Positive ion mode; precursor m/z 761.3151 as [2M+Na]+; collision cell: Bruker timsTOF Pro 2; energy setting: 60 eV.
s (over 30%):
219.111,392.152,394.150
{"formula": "C18H25ClFN3O2", "precursor_ion": "C36H50Cl2F2N6NaO4+", "fragments": "219.111 C10H16N2NaO2+", "smiles": "CN(Cc1c(F)cccc1Cl)C(=O)NCCC(=O)NC1CCCCC1", "name": "3-({[(2-chloro-6-fluorophenyl)methyl](methyl)carbamoyl}amino)-N-cyclohexylpropanamide"}
